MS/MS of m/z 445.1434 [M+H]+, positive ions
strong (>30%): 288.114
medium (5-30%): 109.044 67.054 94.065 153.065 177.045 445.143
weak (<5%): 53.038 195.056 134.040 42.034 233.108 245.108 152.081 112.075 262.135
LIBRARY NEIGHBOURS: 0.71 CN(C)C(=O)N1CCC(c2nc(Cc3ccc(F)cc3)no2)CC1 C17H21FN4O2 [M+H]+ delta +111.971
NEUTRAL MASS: 444.1364
CANDIDATE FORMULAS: C22H22ClFN4O3 (-0.7 ppm), C24H26Cl2N2O2 (-2.3 ppm), C19H22F6O5 (-2.3 ppm), C23H17F5N4 (-2.7 ppm), C23H25FN2O2S2 (+4.4 ppm); 141 CHNOPSFCl formulas within 5 ppm
FORMULA: C22H22ClFN4O3
FRAGMENTS: 288.114 C15H15FN3O2+; 177.045 C9H6FN2O+; 109.044 C7H6F+; 94.065 C6H8N+; 67.054 C5H7+; 53.038 C4H5+
DIAGNOSTIC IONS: 109.044 = fluorobenzyl
GROUPS: methoxy; urea; benzene ring; piperidine; aryl fluoride; aryl chloride
SMILES: COc1ccc(Cl)cc1NC(=O)N1CCCC(c2nnc(Cc3ccc(F)cc3)o2)C1
INSTRUMENT: Orbitrap ID-X
COLLISION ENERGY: stepped or merged NCE 20/30/60
